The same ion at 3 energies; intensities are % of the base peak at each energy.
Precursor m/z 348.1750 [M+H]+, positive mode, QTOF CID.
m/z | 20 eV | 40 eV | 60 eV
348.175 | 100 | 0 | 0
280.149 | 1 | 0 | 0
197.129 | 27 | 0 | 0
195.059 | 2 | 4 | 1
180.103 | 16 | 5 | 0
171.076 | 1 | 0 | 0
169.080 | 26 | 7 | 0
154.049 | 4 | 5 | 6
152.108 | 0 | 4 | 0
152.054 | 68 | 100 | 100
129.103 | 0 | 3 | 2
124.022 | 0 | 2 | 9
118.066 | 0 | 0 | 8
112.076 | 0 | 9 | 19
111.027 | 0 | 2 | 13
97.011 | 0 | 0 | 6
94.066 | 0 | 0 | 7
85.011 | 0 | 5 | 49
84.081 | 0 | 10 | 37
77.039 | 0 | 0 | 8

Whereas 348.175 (C18H26N3O2S+) is the most intense fragment under gentle conditions, 152.054 (C8H10NS+) prevails under harsh ones.
1. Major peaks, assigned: 197.129 C10H17N2O2+, 180.103 C10H14NO2+, 169.080 C8H13N2S+, 152.054 C8H10NS+, 112.076 C6H10NO+, 84.081 C5H10N+
2. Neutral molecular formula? C18H25N3O2S
3. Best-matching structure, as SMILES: CC(NC(=O)C1CCCN(C(=O)C2CC2)C1)c1csc(C2CC2)n1
